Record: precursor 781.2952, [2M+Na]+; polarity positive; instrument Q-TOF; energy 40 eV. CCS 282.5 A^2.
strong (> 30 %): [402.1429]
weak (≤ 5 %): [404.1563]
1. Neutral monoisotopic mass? 379.1532
2. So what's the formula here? C21H21N3O4
3. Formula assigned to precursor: C42H42N6NaO8+
